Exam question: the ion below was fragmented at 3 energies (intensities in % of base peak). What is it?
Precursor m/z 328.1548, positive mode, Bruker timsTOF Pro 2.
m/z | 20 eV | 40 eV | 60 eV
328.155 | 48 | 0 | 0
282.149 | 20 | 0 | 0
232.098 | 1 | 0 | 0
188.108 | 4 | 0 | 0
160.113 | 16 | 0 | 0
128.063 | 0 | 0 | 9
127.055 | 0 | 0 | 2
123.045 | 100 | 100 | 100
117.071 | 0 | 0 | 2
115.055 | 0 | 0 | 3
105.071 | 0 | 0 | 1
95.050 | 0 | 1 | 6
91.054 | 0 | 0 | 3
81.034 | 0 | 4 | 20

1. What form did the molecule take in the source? [M+H]+
2. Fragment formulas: 282.149 C18H20NO2+, 160.113 C11H14N+, 123.045 C7H7O2+, 81.034 C5H5O+
3. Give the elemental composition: C19H21NO4
4. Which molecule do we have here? 1-(2,5-dimethylfuran-3-carbonyl)-4-phenylpiperidine-4-carboxylic acid
5. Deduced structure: Cc1cc(C(=O)N2CCC(C(=O)O)(c3ccccc3)CC2)c(C)o1
